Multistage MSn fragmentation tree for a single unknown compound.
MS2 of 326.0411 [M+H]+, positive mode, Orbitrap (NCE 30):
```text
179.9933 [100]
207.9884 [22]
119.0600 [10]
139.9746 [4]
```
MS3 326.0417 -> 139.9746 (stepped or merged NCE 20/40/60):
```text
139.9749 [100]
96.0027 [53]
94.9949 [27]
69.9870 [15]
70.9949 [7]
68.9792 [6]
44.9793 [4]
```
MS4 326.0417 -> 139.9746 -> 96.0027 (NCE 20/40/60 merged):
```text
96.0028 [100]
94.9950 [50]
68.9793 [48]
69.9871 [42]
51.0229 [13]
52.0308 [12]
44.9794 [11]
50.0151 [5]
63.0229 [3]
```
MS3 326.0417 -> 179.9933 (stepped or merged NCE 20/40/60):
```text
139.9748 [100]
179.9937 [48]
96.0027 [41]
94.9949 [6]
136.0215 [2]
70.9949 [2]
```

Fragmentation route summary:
C16H12N3OS2+ -(C8H6N2O)-> C8H6NS2+
1. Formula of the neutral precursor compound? C16H11N3OS2
2. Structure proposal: c1(Cc2nc(-c3ccccc3)no2)nc(-c2cccs2)cs1
